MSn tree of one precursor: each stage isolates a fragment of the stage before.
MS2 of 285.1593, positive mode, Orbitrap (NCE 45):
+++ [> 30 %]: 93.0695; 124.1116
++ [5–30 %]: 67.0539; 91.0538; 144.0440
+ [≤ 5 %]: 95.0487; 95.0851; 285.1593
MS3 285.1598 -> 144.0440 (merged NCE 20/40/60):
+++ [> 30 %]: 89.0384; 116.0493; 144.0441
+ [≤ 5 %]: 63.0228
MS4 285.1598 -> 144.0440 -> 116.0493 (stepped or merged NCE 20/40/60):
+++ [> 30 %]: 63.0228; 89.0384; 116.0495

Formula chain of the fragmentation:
C17H21N2O2+ -(C8H15NO)-> C9H6NO+ -(CO)-> C8H6N+
Determine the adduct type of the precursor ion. [M+H]+
Provide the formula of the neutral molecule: C17H20N2O2
Name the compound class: Indoles and derivatives / Indolecarboxylic acids and derivatives
Elucidated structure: CN1C2CCC1CC(OC(=O)c1c[nH]c3ccccc13)C2
Compound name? tropisetron
